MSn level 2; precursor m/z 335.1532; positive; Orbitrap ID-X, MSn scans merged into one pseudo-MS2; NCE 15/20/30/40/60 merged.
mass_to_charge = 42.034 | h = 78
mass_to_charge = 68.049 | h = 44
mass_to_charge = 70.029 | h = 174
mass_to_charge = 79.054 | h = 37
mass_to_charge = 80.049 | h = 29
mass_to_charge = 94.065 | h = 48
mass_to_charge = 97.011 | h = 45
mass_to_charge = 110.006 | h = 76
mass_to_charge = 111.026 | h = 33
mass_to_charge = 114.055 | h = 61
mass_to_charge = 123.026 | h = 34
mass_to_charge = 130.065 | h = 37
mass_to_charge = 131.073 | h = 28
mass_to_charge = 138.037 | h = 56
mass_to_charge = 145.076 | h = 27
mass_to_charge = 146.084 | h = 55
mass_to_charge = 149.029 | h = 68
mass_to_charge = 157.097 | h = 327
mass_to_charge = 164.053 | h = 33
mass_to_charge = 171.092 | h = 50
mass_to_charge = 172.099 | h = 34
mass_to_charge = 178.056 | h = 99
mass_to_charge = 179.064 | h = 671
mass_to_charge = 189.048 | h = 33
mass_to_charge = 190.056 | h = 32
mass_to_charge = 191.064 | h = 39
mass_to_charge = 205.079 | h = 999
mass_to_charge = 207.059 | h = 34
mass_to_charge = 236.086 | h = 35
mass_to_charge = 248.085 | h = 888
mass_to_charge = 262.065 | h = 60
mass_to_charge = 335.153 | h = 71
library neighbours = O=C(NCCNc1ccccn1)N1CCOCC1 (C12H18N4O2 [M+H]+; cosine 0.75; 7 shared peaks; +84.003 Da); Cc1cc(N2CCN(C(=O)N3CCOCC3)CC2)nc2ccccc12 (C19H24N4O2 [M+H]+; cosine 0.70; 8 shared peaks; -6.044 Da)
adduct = [M+H]+
candidate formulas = C15H24ClFN2O3 (-0.1 ppm), C16H22N4O2S (-1.3 ppm), C8H24ClFN8OS (-2.1 ppm), C15H26O6S (+2.7 ppm); 26 CHNOPSFCl formulas within 5 ppm
formula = C16H22N4O2S
precursor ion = C16H23N4O2S+
fragments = 248.085 C12H14N3OS+; 205.079 C11H13N2S+; 179.064 C9H11N2S+
neutral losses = C4H9NO (morpholine) to 248.085
smiles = Cc1nn(CCNC(=O)N2CCOCC2)c(C)c1-c1ccsc1
